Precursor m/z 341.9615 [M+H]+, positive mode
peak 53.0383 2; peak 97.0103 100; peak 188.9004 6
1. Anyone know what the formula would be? C13H12BrNOS2
2. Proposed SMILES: O=C(c1cc(Br)cs1)N(Cc1ccsc1)C1CC1
3. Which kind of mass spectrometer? Orbitrap ID-X
4. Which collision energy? 60% (normalized)
